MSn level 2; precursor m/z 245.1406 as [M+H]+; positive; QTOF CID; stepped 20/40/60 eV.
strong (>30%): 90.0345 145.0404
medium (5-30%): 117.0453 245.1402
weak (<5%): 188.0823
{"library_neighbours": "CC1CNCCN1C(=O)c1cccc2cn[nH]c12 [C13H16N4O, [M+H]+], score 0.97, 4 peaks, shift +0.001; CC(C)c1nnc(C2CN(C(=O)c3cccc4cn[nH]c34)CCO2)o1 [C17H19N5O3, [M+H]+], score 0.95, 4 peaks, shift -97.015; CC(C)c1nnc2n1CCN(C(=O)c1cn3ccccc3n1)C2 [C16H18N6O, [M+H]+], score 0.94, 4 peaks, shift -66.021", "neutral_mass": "244.1324", "formula": "C13H16N4O", "smiles": "C1CN(C(=O)c2cccc3cn[nH]c23)CC(C)N1"}
